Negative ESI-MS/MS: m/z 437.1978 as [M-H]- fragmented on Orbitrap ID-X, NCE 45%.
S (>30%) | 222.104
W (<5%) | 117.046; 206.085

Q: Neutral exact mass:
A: 438.2056
Q: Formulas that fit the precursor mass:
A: C27H26N4O2 (-1.1 ppm), C18H31F5O6 (+2.3 ppm), C17H35N4O5PS (-3.4 ppm); 73 CHNOPSFCl formulas within 5 ppm
Q: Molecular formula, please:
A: C27H26N4O2
Q: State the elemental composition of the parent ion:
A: C27H25N4O2-
Q: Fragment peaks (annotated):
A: 222.104 C14H12N3-; 206.085 C14H10N2-; 117.046 C7H5N2-
Q: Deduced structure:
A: COCCn1cc(CC(=O)NC(c2ccccc2)c2nc3ccccc3[nH]2)c2ccccc21
